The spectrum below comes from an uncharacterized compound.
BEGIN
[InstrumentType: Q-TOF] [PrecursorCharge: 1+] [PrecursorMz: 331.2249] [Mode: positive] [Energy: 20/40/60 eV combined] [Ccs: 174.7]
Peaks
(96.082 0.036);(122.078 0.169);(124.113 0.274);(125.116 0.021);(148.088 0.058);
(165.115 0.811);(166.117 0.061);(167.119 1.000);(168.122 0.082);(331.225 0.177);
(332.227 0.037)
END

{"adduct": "[M+H]+", "fragments": "167.119 C9H15N2O+; 165.115 C8H13N4+; 124.113 C8H14N+", "formula": "C17H26N6O", "groups": "tertiary amine; aniline nitrogen; urea; piperidine; piperazine", "smiles": "O=C(NC1CCN(C2CC2)CC1)N1CCN(c2cccnn2)CC1"}
